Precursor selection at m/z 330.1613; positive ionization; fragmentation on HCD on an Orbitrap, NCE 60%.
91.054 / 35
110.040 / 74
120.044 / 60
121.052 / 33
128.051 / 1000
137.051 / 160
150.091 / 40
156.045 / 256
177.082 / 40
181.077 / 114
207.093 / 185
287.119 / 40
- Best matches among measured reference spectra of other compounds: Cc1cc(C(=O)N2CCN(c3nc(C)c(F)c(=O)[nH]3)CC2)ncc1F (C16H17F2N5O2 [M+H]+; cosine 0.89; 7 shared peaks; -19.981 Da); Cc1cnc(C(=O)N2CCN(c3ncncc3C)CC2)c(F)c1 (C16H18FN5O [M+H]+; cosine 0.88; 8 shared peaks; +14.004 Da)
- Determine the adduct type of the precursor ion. [M+H]+
- Candidate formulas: C18H20FN3O2 (+0.2 ppm), C11H28N3O4PS (+0.6 ppm), C10H24FN5O4S (+2.2 ppm); 21 CHNOPSFCl formulas within 5 ppm
- What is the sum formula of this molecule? C18H20FN3O2
- What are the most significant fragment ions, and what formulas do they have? 287.119 C16H16FN2O2+; 207.093 C11H12FN2O+; 181.077 C9H10FN2O+; 177.082 C10H10FN2+; 150.091 C9H12NO+; 137.051 C7H6FN2+; 120.044 C7H6NO+; 110.040 C6H5FN+
- Structure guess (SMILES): c1ccc(N2CCN(C(=O)c3ccc(F)c(C)n3)CC2)c(OC)c1
